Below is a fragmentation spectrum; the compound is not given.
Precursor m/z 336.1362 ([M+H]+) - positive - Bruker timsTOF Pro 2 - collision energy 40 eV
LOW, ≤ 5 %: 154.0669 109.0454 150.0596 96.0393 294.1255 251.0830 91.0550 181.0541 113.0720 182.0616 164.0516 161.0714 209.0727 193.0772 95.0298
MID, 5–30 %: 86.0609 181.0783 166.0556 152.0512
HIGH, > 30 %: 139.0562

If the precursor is [M+H]+, then M = 336.1362 - 1.0073 = 335.1289 Da.
61 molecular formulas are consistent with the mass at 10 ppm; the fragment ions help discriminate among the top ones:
C9H18FN9O2S +0.3 ppm, 100%
C16H18FN3O4 +2.4 ppm, 100%
C14H15F2N7O -5.0 ppm, 100%
Candidates C16H18FN3O4 and C14H15F2N7O share identical fragment coverage; final call C16H18FN3O4 (+2.4 ppm, RDBE 9).
Taking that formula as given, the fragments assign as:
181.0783 C9H10FN2O+, loss of C7H9NO3
166.0556 C8H7FN2O+, loss of C8H12NO3
139.0562 C8H8FO+, loss of C8H11N3O3
109.0454 C7H6F+, loss of C9H13N3O4; fluorobenzyl
86.0609 C4H8NO+, loss of C12H11FN2O3
Likely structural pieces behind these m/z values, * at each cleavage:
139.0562 *Cc1ccc(OC)cc1F
109.0454 *Cc1ccc(*)cc1F
Annotation: COc1ccc(Cc2noc(C3CN(C(C)=O)CCO3)n2)c(F)c1, C16H18FN3O4
